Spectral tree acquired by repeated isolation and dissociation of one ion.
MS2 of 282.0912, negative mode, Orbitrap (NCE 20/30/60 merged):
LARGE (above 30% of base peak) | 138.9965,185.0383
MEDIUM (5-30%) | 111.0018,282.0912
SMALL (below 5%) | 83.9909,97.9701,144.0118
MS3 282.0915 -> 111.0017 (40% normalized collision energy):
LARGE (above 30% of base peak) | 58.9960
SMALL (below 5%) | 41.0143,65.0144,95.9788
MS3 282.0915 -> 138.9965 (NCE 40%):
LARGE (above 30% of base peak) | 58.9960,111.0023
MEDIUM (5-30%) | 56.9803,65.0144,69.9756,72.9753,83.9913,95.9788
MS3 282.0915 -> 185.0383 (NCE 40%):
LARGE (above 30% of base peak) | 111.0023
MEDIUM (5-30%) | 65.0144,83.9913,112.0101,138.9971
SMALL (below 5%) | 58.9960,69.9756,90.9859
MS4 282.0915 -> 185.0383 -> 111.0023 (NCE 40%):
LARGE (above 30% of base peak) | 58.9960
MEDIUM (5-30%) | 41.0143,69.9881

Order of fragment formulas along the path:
C12H16N3O3S- -(C8H13NO3)-> C4H3N2S-
C12H16N3O3S- -(C7H13NO2)-> C5H3N2OS-
C12H16N3O3S- -(C5H7NO)-> C7H9N2O2S- -(C3H6O2)-> C4H3N2S-
In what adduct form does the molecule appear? [M-H]-. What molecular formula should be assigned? C12H17N3O3S. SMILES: CCOC(=O)c1sc(NC(=O)NCC2CC2)nc1C.
